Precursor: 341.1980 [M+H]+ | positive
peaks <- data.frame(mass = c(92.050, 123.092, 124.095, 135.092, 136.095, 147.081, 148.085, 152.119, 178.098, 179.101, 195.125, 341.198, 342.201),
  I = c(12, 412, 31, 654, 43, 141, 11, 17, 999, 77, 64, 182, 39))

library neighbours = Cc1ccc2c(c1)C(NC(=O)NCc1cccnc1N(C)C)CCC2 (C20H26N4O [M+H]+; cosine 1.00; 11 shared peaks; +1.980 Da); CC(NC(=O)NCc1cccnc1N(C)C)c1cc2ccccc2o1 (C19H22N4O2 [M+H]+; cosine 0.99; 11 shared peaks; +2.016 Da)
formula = C19H24N4O2
fragments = 178.098 C9H12N3O+, 135.092 C8H11N2+, 123.092 C7H11N2+
smiles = COc1cccc2c1CCC2NC(=O)NCc1cccnc1N(C)C
instrument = Bruker timsTOF Pro 2
collision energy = 20 eV
ccs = 186.6
